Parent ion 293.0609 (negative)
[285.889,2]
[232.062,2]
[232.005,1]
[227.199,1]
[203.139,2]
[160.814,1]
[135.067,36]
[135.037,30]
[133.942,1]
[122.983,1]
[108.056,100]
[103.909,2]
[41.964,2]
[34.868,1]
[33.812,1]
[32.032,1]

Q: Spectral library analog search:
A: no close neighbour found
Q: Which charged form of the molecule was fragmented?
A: [M-H]-
Q: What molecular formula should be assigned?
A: C13H12ClFN4O
Q: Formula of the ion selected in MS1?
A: C13H11ClFN4O-
Q: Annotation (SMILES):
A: O=C(c1cc(Cl)ccc1F)N1CCC(c2nnc[nH]2)C1
Q: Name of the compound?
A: 3-[1-(5-chloro-2-fluorobenzoyl)pyrrolidin-3-yl]-4H-1,2,4-triazole
Q: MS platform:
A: Bruker timsTOF Pro 2
Q: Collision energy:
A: 60 eV
Q: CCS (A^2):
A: 175.3
